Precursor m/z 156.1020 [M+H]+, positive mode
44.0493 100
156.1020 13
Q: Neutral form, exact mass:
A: 155.0946
Q: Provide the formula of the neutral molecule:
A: C8H13NO2
Q: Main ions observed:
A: 44.0493 C2H6N+
Q: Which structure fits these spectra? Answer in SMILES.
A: COC(=O)C1=CCCN(C)C1
Q: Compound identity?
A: arecoline
Q: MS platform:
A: Orbitrap ID-X
Q: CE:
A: 30% (normalized)
